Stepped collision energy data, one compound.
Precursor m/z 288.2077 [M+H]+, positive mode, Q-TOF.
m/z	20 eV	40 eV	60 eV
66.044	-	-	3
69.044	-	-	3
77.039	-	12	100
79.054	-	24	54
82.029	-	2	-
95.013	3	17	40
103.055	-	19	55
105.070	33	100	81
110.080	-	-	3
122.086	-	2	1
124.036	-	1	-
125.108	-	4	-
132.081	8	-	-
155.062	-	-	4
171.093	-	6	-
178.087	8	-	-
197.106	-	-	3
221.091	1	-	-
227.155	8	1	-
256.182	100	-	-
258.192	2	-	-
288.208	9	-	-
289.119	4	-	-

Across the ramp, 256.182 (C16H22N3+) is the base peak at the low end and 77.039 (C6H5+) at the high end.
Question: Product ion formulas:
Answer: 256.182 C16H22N3+; 105.070 C8H9+; 103.055 C8H7+; 79.054 C6H7+; 77.039 C6H5+
Question: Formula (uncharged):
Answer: C17H25N3O
Question: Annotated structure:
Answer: c1(CNCc2c[nH]nc2C(C)(C)C)cccc(COC)c1
